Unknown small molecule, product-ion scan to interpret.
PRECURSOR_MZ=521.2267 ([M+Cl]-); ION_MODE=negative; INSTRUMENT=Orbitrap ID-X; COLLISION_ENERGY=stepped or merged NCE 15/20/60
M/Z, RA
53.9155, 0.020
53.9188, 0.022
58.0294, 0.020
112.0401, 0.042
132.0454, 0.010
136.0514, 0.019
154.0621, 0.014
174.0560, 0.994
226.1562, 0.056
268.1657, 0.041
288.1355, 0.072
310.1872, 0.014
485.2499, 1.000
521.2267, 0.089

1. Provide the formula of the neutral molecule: C24H34N6O5
2. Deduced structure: CC(=O)NC(CC(C)C)C(=O)NC(CCCN=C(N)N)C(=O)Nc1ccc2c(C)cc(=O)oc2c1
3. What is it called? Ac-Leu-Arg-AMC
